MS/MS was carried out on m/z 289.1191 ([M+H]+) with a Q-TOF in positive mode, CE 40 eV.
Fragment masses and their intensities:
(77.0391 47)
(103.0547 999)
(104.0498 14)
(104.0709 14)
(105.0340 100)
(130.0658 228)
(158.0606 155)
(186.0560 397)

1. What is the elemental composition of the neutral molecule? C15H16N2O4
2. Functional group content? ester; amide; methoxy; benzene ring
3. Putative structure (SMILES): c1ccccc1-c1nc(CC(=O)NC(C)C(=O)OC)co1
